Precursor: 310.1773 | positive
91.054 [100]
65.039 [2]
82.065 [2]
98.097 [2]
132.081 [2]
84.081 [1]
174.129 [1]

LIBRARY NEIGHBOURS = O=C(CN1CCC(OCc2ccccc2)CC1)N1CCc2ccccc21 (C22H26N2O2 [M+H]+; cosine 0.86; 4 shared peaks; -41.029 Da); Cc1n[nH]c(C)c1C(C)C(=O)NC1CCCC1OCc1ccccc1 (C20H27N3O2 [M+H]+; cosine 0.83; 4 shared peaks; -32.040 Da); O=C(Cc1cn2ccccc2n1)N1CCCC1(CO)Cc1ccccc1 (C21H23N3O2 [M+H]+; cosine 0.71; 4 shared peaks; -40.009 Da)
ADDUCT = [M+H]+
FORMULA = C16H19N7
FRAGMENTS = 91.054 C7H7+
SMILES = c1ccc(CN2CCC(Nc3ccc4nnnn4n3)CC2)cc1
INSTRUMENT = Orbitrap ID-X
COLLISION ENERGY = NCE 60
